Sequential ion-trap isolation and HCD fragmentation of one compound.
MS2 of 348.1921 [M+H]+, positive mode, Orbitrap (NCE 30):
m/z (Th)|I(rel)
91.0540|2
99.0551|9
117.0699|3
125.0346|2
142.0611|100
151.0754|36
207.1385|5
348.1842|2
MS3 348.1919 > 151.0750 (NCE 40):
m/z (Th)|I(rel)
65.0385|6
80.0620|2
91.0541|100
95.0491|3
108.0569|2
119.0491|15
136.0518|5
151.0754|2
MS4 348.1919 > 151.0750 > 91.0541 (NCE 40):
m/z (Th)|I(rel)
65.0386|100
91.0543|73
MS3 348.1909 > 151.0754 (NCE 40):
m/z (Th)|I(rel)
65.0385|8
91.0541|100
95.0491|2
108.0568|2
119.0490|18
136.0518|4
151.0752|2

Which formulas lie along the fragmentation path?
C18H26N3O4+ -(C9H15N3O2)-> C9H11O2+ -(C2H4O2)-> C7H7+
Candidate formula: C18H25N3O4. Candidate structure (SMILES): c1(OC)cc(C(C)NC(=O)c2cc(=O)[nH]n2C)ccc1OCCCC.
